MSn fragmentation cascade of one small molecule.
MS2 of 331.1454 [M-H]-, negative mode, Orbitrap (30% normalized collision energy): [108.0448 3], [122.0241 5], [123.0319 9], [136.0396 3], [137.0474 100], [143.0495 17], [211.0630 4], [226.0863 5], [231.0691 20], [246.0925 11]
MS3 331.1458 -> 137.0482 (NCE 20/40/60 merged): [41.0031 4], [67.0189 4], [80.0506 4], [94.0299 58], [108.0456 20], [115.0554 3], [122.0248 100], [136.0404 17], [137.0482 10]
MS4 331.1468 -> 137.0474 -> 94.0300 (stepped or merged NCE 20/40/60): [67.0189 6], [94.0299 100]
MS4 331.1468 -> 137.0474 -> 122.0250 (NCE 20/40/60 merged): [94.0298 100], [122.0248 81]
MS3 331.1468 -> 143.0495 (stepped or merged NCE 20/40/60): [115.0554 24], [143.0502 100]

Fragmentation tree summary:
C18H20FN2O3- -(C11H13FNO)-> C7H7NO2- -(C2H3O)-> C5H4NO-
C18H20FN2O3- -(C11H13FNO)-> C7H7NO2- -(CH3)-> C6H4NO2-
1. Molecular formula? C18H21FN2O3
2. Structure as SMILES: Cc1cc(=O)c(OCc2ccccc2F)cn1CC(=O)NC(C)C
